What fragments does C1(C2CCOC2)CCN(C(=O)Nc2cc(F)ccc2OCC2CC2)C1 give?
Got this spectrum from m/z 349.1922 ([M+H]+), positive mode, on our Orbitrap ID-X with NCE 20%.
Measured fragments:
mass/charge,norm. int.,assignment
55.0542,0.16,C4H7+
140.1068,0.44,C8H14NO+
142.1224,0.28,C8H16NO+
168.1018,0.95,C9H14NO2+
186.1123,0.85,
196.1694,0.06,
295.1452,1.00,C15H20FN2O3+
349.1913,0.22,C19H26FN2O3+
